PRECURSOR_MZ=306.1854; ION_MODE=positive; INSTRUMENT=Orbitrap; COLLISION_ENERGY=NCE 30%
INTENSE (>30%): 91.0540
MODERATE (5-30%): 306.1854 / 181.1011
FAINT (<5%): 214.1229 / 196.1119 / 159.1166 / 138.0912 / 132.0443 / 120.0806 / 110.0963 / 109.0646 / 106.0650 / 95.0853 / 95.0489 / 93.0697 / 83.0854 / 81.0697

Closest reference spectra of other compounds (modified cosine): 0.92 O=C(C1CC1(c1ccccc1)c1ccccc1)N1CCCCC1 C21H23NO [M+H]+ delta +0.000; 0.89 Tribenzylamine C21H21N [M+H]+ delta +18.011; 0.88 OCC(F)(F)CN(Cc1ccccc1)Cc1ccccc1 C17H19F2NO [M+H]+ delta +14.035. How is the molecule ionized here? [M+H]+. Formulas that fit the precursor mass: C13H25ClFN5 (-0.4 ppm), C21H23NO (+0.5 ppm), C13H24F5NO (+1.0 ppm); 8 CHNOPSFCl formulas within 5 ppm. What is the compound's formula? C21H23NO. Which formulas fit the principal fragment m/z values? 181.1011 C14H13+; 120.0806 C8H10N+; 106.0650 C7H8N+; 91.0540 C7H7+; 81.0697 C6H9+. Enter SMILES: O=C(C1CC=CCC1)N(Cc1ccccc1)Cc1ccccc1. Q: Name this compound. N,N-dibenzyl-3-cyclohexene-1-carboxamide.
